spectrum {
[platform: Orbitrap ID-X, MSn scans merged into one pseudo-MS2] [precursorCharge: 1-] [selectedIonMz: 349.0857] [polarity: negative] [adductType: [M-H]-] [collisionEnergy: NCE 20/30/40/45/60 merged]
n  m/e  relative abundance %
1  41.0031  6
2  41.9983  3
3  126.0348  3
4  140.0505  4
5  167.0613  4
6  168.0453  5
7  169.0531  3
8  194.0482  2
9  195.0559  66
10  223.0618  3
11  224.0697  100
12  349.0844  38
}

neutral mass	350.0934
formula	C19H15ClN4O
fragments	224.0697 C12H8N4O-, 223.0618 C12H7N4O-, 195.0559 C12H7N2O-
rdbe	14
smiles	Nc1n[nH]c2cc(-c3ccc(=O)n(Cc4cccc(Cl)c4)c3)ccc12
